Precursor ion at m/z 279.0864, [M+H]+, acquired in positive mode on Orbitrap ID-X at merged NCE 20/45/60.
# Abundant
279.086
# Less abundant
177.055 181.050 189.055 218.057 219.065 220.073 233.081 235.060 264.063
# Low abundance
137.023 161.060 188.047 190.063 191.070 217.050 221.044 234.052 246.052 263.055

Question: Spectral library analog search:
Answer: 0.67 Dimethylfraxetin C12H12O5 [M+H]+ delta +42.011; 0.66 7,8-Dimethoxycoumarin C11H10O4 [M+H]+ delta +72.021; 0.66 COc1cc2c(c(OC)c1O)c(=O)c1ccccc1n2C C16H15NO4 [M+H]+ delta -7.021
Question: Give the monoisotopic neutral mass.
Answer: 278.0790
Question: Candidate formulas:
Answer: C14H14O6 (+0.3 ppm), C10H18F4S2 (+1.9 ppm), C9H15ClN4O4 (+3.4 ppm), C8H15N4O5P (+4.0 ppm), C9H14F4O5 (+5.0 ppm); 20 CHNOPSFCl formulas within 5 ppm
Question: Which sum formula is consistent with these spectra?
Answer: C14H14O6
Question: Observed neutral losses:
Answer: CH3 (a methyl radical) to 264.063, CH2O2 (formic acid (or H2O + CO)) to 233.081
Question: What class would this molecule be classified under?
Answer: Benzopyrans / 1-benzopyrans
Question: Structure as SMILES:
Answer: COc1cc(OC)c2c(=O)cc(CCC(=O)O)oc2c1
